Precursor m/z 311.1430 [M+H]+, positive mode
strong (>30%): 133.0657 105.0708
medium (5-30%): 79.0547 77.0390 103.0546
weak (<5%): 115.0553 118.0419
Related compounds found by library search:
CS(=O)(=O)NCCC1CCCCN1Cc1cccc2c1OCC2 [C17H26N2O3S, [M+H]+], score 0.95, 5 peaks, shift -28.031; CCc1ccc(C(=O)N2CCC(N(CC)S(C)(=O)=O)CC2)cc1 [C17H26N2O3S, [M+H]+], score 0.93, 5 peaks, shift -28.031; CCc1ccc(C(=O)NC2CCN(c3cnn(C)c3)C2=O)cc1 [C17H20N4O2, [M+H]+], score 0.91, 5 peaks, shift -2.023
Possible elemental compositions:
C15H22N2O3S (+2.0 ppm), C13H24FO5P (+3.8 ppm), C18H18F4 (+4.1 ppm), C11H22N2O8 (-6.1 ppm), C8H19FN8O2S (+6.9 ppm); 37 CHNOPSFCl formulas within 10 ppm
So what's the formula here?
C15H22N2O3S
Which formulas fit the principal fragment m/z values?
133.0657 C9H9O+; 115.0553 C9H7+; 105.0708 C8H9+; 103.0546 C8H7+; 79.0547 C6H7+; 77.0390 C6H5+
SMILES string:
CCNS(=O)(=O)C1CCN(Cc2ccc3c(c2)CCO3)C1
Which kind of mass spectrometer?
Bruker timsTOF Pro 2
Collision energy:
60 eV
Collision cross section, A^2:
172.1
